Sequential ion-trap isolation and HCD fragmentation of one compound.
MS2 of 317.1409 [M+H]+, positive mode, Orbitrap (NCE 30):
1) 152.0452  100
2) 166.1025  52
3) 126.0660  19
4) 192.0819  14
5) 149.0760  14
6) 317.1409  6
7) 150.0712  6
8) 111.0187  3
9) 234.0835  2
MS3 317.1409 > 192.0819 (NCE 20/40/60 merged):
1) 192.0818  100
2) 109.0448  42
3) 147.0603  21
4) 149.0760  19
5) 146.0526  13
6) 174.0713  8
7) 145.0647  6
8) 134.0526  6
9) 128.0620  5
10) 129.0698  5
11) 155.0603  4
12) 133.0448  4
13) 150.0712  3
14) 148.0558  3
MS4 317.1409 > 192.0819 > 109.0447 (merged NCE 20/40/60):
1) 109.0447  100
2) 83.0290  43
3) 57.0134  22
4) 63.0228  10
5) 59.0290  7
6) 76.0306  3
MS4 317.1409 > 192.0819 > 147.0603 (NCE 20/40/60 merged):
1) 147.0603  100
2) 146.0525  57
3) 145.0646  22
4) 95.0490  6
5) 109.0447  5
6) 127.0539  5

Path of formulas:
C16H18FN4O2+ -(C5H7N3O)-> C11H11FNO+ -(C4H5NO)-> C7H6F+
C16H18FN4O2+ -(C5H7N3O)-> C11H11FNO+ -(CH3NO)-> C10H8F+
Identify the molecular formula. C16H17FN4O2. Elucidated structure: COc1cc(NC(=O)N2CCc3cccc(F)c3C2C)ncn1.
